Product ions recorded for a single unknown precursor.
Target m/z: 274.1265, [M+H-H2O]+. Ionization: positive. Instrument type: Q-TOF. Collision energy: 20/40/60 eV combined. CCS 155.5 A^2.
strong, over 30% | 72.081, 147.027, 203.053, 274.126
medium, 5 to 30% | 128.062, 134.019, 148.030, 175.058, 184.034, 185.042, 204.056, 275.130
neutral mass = 291.1293
precursor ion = C16H20NOS+
fragments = 203.053 C12H11OS+; 185.042 C12H9S+; 184.034 C12H8S+; 175.058 C11H11S+; 147.027 C9H7S+; 134.019 C8H6S+; 72.081 C4H10N+
formula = C16H21NO2S
rdbe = 7
groups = amide; alcohol; benzene ring; thiophene
smiles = O=C(CCCc1csc2ccccc12)NCC(C)(C)O
name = 4-(1-benzothiophen-3-yl)-N-(2-hydroxy-2-methylpropyl)butanamide
